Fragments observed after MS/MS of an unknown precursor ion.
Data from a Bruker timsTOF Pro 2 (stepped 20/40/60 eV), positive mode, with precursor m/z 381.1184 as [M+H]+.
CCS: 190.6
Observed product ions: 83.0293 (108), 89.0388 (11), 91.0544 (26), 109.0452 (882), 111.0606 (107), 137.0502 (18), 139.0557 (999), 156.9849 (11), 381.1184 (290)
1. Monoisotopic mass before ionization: 380.1103
2. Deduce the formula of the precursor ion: C19H20ClF2N2O2+
3. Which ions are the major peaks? 139.0557 C8H8FO+, 109.0452 C7H6F+, 83.0293 C5H4F+
4. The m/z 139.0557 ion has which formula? C8H8FO+
5. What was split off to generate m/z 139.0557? C11H12ClFN2O
6. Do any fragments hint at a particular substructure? 109.0452 = fluorobenzyl, 91.0544 = benzyl/tropylium
7. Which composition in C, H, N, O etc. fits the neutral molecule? C19H19ClF2N2O2
8. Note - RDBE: 10
9. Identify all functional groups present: amide, methoxy, tertiary amine, benzene ring, piperazine, aryl fluoride, aryl chloride
10. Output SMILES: COc1ccc(F)cc1CN1CCN(C(=O)c2ccc(Cl)cc2F)CC1
11. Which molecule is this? 1-(4-chloro-2-fluorobenzoyl)-4-[(5-fluoro-2-methoxyphenyl)methyl]piperazine
